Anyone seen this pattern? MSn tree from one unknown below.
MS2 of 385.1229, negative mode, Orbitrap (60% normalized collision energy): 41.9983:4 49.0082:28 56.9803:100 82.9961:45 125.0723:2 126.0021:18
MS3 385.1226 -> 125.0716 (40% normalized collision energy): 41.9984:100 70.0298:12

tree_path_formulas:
C20H21N2O4S- -(C14H12O3S)-> C6H9N2O-
{"adduct": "[M-H]-", "formula": "C20H22N2O4S", "smiles": "O=C(O)c1ccc(C(=O)NC2CCN(C(=O)CCc3ccccc3)CC2)s1"}
